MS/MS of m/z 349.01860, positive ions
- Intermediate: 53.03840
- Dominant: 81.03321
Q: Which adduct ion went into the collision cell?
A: [M+H]+
Q: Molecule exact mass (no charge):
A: 348.0110
Q: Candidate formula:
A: C15H13BrN2O3
Q: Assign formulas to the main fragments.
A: 81.03321 C5H5O+; 53.03840 C4H5+
Q: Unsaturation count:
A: 10
Q: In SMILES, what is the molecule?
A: C1(=O)CC(NCc2ccco2)C(=O)N1c1ccc(Br)cc1
Q: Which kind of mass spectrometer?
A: Orbitrap ID-X
Q: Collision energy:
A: NCE 60%
